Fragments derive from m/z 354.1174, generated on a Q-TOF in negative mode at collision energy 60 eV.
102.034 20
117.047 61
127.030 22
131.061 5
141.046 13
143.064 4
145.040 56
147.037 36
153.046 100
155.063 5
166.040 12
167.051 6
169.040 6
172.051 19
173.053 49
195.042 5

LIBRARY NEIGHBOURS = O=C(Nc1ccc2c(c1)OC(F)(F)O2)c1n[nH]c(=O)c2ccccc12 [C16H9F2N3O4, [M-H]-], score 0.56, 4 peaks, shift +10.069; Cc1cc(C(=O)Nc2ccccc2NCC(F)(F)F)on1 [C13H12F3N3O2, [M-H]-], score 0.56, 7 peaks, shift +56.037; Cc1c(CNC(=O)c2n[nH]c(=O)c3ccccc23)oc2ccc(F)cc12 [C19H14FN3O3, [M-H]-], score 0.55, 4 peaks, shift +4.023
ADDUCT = [M-H]-
FORMULA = C15H16F3N5O2
FRAGMENTS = 147.037 C8H4FN2-; 145.040 C8H5N2O-; 127.030 C8H3N2-
SMILES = O=C(Nc1ccccc1NCC(F)(F)F)c1cn(C2CCOC2)nn1
